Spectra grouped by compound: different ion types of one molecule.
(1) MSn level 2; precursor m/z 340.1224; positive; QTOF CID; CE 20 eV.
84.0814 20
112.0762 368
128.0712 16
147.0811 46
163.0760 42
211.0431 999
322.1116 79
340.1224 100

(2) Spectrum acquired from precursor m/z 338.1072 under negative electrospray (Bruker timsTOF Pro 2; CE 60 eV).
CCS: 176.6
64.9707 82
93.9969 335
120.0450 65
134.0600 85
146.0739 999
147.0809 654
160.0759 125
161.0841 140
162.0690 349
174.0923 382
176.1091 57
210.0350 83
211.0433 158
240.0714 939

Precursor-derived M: 339.1151 from 340.1224 as [M+H]+; 339.1145 from 338.1072 as [M-H]-.
Q: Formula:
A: C16H21NO5S
Q: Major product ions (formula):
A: from the [M+H]+ precursor, 322.1116 C16H20NO4S+; 211.0431 C10H11O3S+; 147.0811 C10H11O+; 112.0762 C6H10NO+
Q: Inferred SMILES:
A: CN(C1CC(C(=O)O)C1)S(=O)(=O)c1ccc2c(c1)CC(C)(C)O2
